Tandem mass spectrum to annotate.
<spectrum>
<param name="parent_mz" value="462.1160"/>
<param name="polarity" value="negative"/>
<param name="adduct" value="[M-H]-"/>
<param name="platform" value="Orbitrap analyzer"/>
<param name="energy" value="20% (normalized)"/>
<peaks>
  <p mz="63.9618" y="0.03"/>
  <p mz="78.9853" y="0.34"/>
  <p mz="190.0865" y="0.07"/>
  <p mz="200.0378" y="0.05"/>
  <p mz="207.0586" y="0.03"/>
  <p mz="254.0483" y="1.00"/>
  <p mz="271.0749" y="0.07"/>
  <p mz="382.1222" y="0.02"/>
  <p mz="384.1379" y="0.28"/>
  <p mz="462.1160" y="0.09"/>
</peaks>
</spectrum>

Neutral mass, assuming [M-H]-: 462.1160 + 1.0073 = 463.1233 Da.
The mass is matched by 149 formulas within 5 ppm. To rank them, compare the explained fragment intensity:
C23H22N5O2PS +0.2 ppm, 100%
C21H25N3O5S2 -0.6 ppm, 100%
C15H24F3N3O8S -0.7 ppm, 100%
Fragment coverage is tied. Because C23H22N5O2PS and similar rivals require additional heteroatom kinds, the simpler C21H25N3O5S2 is chosen (-0.6 ppm; RDBE 11).
Sub-formulas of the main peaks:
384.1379 C20H22N3O3S-, loss of CH2O2S
271.0749 C11H15N2O4S-, loss of C10H9NOS
254.0483 C11H12NO4S-, loss of C10H12N2OS
200.0378 C8H10NO3S-, loss of C13H14N2O2S
78.9853 CH3O2S-, loss of C20H21N3O3S
Proposed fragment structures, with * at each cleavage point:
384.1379 *N(c1ccc(OC)cc1)C(C)C(=O)NN=Cc1ccc(OC2CSC2)cc1
271.0749 *NC(=O)C(C)N(c1ccc(OC)cc1)S(C)(=O)=O
254.0483 *C(=O)C(C)N(c1ccc(OC)cc1)S(C)(=O)=O
200.0378 *N(c1ccc(OC)cc1)S(C)(=O)=O
Best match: c1(OC)ccc(N(C(C)C(=O)NN=Cc2ccc(OC3CSC3)cc2)S(C)(=O)=O)cc1 [C21H25N3O5S2]
This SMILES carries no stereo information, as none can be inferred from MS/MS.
